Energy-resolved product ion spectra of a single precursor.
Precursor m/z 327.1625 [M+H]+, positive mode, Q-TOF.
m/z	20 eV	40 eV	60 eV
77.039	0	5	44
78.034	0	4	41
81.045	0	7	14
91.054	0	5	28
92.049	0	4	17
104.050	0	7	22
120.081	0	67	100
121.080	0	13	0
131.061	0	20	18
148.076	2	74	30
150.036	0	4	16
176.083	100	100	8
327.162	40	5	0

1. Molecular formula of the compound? C18H19FN4O
2. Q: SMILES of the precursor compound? O=C(c1ccc(N2CCCC2)nn1)N1CCCc2ccc(F)cc21
3. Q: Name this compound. 7-fluoro-1-[6-(pyrrolidin-1-yl)pyridazine-3-carbonyl]-1,2,3,4-tetrahydroquinoline
